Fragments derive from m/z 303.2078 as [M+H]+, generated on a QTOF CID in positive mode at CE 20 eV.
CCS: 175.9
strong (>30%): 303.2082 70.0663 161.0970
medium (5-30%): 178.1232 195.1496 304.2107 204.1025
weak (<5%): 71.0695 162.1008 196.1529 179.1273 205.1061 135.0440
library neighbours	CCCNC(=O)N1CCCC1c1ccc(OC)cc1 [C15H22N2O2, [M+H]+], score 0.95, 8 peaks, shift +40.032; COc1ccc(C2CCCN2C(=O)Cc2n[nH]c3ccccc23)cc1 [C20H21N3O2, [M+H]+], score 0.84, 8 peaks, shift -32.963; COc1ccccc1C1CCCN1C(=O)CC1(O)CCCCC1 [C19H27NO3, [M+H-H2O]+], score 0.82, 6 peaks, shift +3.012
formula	C18H26N2O2
smiles	COc1ccc(C2CCCN2C(=O)NC2CCCCC2)cc1
